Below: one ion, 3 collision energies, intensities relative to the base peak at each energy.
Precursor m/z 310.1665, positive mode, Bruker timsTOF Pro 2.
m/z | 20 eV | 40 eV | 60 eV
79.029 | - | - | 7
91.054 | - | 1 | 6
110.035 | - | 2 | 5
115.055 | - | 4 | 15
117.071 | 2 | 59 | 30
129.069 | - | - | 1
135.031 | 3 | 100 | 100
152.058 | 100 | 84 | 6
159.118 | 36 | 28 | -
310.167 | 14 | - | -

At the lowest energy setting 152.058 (C5H6N5O+) is the base peak; at the highest, 135.031 (C5H3N4O+) is.
{"adduct": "[M+H]+", "fragments": "159.118 C12H15+, 152.058 C5H6N5O+, 135.031 C5H3N4O+, 117.071 C9H9+, 115.055 C9H7+", "formula": "C17H19N5O", "smiles": "CC(C)c1ccc2c(c1)C(Nc1nc(=O)c3cn[nH]c3[nH]1)CC2"}
